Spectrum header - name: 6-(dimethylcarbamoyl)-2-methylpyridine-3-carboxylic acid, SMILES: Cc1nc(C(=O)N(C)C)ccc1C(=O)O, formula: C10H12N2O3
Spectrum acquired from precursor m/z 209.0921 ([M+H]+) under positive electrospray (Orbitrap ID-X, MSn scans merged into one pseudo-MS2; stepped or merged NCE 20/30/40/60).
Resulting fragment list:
m_z <- c(43.018, 53.039, 63.023, 64.018, 65.038, 80.049, 90.034, 93.033, 94.029, 108.044, 118.029, 136.039, 139.050, 154.050, 209.092)
I <- c(4, 25, 40, 10, 19, 28, 10, 13, 5, 43, 10, 72, 8, 100, 32)
annotation <- c("C2H3O+", NA, NA, NA, NA, "C5H6N+", "C6H4N+", NA, "C5H4NO+", "C6H6NO+", "C7H4NO+", "C7H6NO2+", NA, NA, "C10H13N2O3+")
